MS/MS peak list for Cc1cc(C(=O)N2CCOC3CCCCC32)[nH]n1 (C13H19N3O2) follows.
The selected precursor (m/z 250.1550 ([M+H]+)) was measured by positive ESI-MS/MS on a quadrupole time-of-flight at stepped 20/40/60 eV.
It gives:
+++ (over 30%): 109.040 152.082
++ (5 to 30%): 250.155 108.056 142.123
+ (up to 5%): 124.112 170.093 153.066
